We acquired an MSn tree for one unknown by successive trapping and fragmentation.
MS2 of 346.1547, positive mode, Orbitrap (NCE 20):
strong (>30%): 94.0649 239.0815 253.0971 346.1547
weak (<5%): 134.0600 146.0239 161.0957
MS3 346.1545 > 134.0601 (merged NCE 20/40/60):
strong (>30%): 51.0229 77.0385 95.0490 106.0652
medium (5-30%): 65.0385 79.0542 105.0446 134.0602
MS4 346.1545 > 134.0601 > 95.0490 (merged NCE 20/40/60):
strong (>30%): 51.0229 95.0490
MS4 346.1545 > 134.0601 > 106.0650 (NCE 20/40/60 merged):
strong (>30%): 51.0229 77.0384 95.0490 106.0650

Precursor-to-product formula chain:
C21H20N3O2+ -(C13H12N2O)-> C8H8NO+ -(C2HN)-> C6H7O+
C21H20N3O2+ -(C13H12N2O)-> C8H8NO+ -(CO)-> C7H8N+
1. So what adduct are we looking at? [M+H]+
2. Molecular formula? C21H19N3O2
3. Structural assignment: CN(C(=O)c1cccc(NC(=O)Nc2ccccc2)c1)c1ccccc1
